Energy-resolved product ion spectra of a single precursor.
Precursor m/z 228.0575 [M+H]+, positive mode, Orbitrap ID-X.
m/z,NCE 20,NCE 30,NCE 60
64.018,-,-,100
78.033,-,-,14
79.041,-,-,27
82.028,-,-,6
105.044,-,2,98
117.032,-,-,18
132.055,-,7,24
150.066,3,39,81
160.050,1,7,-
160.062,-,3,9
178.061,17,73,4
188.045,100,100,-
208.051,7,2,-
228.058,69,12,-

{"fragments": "188.045 C9H6N3O2+, 178.061 C8H8N3O2+, 150.066 C7H8N3O+, 132.055 C7H6N3+, 117.032 C6H3N3+", "formula": "C9H7F2N3O2", "smiles": "Cn1ncc2nc(C(F)F)c(C(=O)O)cc21"}
